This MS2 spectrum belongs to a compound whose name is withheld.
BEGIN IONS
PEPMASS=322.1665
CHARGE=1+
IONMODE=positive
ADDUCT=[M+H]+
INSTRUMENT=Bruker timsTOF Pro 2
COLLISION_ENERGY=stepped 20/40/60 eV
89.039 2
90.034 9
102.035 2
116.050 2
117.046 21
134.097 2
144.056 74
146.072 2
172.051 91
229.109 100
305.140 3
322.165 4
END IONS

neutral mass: 321.1590
fragments: 305.140 C18H17N4O+, 229.109 C12H13N4O+, 172.051 C9H6N3O+, 144.056 C8H6N3+, 90.034 C6H4N+
formula: C18H19N5O
groups: amide, aniline nitrogen, benzene ring
smiles: CC(CNC(=O)c1cccc(-c2ncn[nH]2)c1)Nc1ccccc1
